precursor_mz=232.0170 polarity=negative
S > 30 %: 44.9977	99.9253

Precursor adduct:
[M-H]-
Empirical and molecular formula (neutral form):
C12H8ClNO2
Top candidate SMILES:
O=C(O)c1cc(-c2ccccn2)ccc1Cl
MS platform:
Orbitrap ID-X
Which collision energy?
NCE 60
